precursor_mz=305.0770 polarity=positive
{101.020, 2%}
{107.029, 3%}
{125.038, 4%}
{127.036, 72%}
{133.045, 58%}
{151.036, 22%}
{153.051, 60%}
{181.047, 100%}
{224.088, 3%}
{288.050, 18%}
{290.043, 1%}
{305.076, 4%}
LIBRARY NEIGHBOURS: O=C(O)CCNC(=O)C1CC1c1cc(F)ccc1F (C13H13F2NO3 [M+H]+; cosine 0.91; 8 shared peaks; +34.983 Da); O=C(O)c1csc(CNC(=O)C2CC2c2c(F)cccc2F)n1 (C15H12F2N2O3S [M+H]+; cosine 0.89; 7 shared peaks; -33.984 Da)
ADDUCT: [M+H]+
NEUTRAL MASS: 304.0693
CANDIDATE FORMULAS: C12H14F2N2O3S (+1.3 ppm), C12H17O7P (-4.8 ppm), C9H13ClF4N4O (-5.5 ppm); 67 CHNOPSFCl formulas within 10 ppm
FORMULA: C12H14F2N2O3S
FRAGMENTS: 288.050 C12H12F2NO3S+; 181.047 C10H7F2O+; 153.051 C9H7F2+; 151.036 C9H5F2+; 133.045 C9H6F+; 127.036 C7H5F2+; 125.038 C2H9N2O2S+; 107.029 C7H4F+
GROUPS: amide, sulfonamide, benzene ring, aryl fluoride
NAME: 2-(2,5-difluorophenyl)-N-(2-sulfamoylethyl)cyclopropane-1-carboxamide
SMILES: NS(=O)(=O)CCNC(=O)C1CC1c1cc(F)ccc1F
INSTRUMENT: Bruker timsTOF Pro 2
COLLISION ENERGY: 20/40/60 eV combined
CCS: 165.8
